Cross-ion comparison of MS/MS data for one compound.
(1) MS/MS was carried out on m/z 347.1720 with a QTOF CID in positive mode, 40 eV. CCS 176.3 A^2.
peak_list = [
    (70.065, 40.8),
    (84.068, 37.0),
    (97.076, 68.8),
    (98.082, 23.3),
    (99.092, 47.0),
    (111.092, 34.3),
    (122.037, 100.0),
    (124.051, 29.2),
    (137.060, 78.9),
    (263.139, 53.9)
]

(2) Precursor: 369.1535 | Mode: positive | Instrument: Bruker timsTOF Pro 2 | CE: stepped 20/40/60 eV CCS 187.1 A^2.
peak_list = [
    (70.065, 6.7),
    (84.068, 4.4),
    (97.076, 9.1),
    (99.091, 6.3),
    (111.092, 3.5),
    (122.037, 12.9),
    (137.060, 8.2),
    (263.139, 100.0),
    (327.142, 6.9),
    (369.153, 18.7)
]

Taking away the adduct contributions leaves 346.1647 from 347.1720 as [M+H]+; 346.1643 from 369.1535 as [M+Na]+.
Proposed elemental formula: C17H22N4O4
Fragmentation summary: from the [M+H]+ precursor, 263.139 C14H19N2O3+; 137.060 C8H9O2+; 122.037 C5H4N3O+; 99.092 C5H11N2+; 97.076 C5H9N2+
Structure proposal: COc1ccccc1OCC(=O)N1CCN(Cc2noc(C)n2)CC1
